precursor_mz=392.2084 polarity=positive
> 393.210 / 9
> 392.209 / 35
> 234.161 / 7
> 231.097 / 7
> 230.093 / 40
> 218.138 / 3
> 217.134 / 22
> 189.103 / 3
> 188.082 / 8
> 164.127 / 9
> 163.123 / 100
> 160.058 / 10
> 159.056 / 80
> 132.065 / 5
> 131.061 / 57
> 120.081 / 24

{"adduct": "[M+H]+", "candidate_formulas": "C22H25N5O2 (+0.8 ppm), C18H30FNO7 (+1.3 ppm), C15H31F2NO8 (-1.7 ppm), C21H30ClN3O2 (-3.9 ppm), C19H31F2NO3S (+4.7 ppm); 64 CHNOPSFCl formulas within 10 ppm", "formula": "C22H25N5O2", "fragments": "230.093 C12H12N3O2+, 163.123 C10H15N2+, 159.056 C9H7N2O+, 131.061 C8H7N2+, 120.081 C8H10N+", "smiles": "C1CN(c2ccccc2)CCN1C(=O)CCNC(=O)Cc1ccc2cn[nH]c2c1", "instrument": "Bruker timsTOF Pro 2", "collision_energy": "stepped 20/40/60 eV", "ccs": "195.9"}
